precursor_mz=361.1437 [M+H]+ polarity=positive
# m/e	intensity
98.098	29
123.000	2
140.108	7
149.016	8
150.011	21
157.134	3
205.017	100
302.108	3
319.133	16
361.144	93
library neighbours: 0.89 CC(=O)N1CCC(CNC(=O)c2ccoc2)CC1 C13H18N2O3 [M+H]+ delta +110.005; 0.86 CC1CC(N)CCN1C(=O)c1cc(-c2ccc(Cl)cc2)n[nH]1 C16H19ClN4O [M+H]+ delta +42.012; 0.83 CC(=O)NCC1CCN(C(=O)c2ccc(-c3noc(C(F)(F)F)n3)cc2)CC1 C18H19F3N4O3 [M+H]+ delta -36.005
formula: C18H21ClN4O2
neutral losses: C2H2O (ketene) to 319.133
smiles: CC(=O)N1CCC(CNC(=O)c2cc(-c3ccccc3Cl)[nH]n2)CC1
instrument: Bruker timsTOF Pro 2
collision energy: stepped 20/40/60 eV
ccs: 188.6
